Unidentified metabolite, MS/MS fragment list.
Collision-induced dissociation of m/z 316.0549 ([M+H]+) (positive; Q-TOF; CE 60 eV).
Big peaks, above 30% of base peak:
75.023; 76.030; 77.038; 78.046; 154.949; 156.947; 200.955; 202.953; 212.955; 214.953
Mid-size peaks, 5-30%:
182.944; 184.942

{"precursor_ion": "C13H19BrNO3+", "formula": "C13H18BrNO3", "groups": "alcohol, secondary amine, benzene ring, aryl bromide", "smiles": "CC(CO)NCc1cc(Br)c2c(c1)OCCCO2"}
